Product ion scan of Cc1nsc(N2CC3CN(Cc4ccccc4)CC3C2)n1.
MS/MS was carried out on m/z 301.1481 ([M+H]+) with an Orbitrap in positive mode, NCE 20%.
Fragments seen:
Strong (>30%):
91.0538 [C7H7+],301.1480 [C16H21N4S+]
Weak (<5%):
120.0802 [C8H10N+],209.0853 [C9H13N4S+],260.1213
